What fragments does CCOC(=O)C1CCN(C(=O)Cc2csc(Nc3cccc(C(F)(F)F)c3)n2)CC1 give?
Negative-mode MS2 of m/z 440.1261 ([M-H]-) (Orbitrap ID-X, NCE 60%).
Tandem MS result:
128.0710 (124) C6H10NO2-
185.0322 (1000)
283.0149 (64)
